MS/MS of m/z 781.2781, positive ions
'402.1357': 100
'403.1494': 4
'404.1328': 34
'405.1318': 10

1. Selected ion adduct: [2M+Na]+
2. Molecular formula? C22H22ClN3O
3. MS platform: Bruker timsTOF Pro 2
4. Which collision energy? 20 eV
5. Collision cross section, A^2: 277.0
